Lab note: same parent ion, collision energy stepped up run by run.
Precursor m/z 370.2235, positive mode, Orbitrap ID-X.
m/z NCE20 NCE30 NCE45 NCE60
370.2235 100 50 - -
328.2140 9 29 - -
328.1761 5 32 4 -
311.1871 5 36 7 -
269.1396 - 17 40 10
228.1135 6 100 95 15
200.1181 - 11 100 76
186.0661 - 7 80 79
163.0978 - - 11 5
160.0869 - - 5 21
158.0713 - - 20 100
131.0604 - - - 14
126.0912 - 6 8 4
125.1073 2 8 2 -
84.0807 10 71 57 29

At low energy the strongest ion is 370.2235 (C20H28N5O2+), but at high energy 158.0713 (C9H8N3+) outgrows it.
1. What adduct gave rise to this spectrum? [M+H]+
2. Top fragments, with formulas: 328.2140 C18H26N5O+; 328.1761 C17H22N5O2+; 311.1871 C18H23N4O+; 269.1396 C15H17N4O+; 228.1135 C13H14N3O+; 200.1181 C12H14N3+; 186.0661 C10H8N3O+; 160.0869 C9H10N3+
3. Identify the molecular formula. C20H27N5O2
4. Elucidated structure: CC(=O)NC1CCCN(C(=O)c2cc(C3CC3)nc3c2cnn3C(C)C)C1
